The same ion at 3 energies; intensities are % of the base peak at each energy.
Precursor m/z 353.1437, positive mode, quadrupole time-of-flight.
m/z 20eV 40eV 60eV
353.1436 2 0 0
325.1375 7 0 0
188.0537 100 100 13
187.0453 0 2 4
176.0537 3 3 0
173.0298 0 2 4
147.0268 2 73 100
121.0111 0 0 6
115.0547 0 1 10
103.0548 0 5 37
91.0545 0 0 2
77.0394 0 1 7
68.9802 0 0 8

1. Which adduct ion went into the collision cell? [M+H]+
2. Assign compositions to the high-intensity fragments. 188.0537 C11H10NS+, 103.0548 C8H7+
3. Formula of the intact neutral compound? C19H20N4OS
4. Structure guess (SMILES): C#CCCC1(CCC(=O)NCc2cccc(-c3csc(C)n3)c2)N=N1
